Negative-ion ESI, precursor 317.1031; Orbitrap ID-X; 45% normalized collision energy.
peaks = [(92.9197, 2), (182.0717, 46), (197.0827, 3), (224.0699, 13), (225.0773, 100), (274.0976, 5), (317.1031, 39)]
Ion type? [M-H]-. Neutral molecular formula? C18H14N4O2. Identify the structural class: Organoheterocyclic compounds > Pyrroles > Substituted pyrroles. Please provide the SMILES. Nc1cccc(-c2cc3c(Oc4cccc(O)c4)ncnc3[nH]2)c1.
